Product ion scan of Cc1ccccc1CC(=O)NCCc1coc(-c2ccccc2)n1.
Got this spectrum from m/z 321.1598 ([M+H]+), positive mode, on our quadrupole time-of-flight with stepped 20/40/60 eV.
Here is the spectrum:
172.077 100 <C11H10NO+>, 321.160 67 <C20H21N2O2+>, 105.071 38 <C8H9+>, 160.077 35 <C10H10NO+>
104.050 20 <C7H6N+>, 189.103 18 <C11H13N2O+>, 105.036 17, 77.039 7 <C6H5+>
144.082 7 <C10H10N+>, 117.071 6 <C9H9+>, 103.055 4 <C8H7+>, 303.150 3 <C20H19N2O+>
79.055 3 <C6H7+>, 115.055 3 <C9H7+>, 150.092 2 <C9H12NO+>
CCS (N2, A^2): 178.8
